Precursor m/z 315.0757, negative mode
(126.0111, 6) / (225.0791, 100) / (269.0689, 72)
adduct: [M+HCOO]-
formula: C12H15ClN2O3
fragments: 269.0689 C12H14ClN2O3-, 225.0791 C11H14ClN2O-, 126.0111 C6H5ClN-
rdbe: 6
smiles: CC(C)(C)NC(=O)Nc1ccc(Cl)c(C(=O)O)c1
name: 5-[(tert-butylcarbamoyl)amino]-2-chlorobenzoic acid
instrument: Orbitrap ID-X
collision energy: NCE 15/20/60 merged
